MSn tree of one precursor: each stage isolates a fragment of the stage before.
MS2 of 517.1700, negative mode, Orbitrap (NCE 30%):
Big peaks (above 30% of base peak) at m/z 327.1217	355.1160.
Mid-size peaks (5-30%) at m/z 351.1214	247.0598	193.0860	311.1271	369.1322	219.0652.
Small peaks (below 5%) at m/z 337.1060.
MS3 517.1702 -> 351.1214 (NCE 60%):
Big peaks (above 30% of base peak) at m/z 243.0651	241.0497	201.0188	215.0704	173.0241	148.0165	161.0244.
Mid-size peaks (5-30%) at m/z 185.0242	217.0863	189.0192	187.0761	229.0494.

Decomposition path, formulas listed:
C26H29O11- -(C5H10O6)-> C21H19O5-
{"adduct": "[M-H]-", "formula": "C26H30O11", "class": "Flavonoid glycosides", "name": "Phellamurin", "smiles": "CC(C)=CCc1c(OC2OC(CO)C(O)C(O)C2O)cc(O)c2c1OC(c1ccc(O)cc1)C(O)C2=O"}
